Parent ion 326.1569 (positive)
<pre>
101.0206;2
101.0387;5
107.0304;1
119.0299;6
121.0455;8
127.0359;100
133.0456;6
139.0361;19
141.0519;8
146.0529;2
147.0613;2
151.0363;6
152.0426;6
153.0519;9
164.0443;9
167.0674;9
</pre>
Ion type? [M+H]+
Best-fit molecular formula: C17H21F2NO3
Label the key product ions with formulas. 164.0443 C10H6F2+, 139.0361 C8H5F2+, 127.0359 C7H5F2+
Deduced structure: CC1CN(C(=O)C2(c3ccc(F)cc3F)CCOCC2)CCO1
MS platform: Bruker timsTOF Pro 2
Which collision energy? 60 eV
CCS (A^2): 164.4
